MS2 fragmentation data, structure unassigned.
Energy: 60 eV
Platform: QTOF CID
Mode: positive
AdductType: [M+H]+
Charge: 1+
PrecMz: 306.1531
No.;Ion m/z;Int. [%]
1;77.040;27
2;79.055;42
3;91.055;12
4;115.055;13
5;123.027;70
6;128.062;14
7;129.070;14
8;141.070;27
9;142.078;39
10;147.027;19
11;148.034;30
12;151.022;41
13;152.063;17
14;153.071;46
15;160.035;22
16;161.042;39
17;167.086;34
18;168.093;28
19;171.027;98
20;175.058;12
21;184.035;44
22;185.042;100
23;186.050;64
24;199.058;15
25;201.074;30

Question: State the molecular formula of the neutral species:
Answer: C17H23NO2S
Question: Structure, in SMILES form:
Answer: Cc1ccc(SC2CCCC2)c(C(=O)N2CCC(O)C2)c1
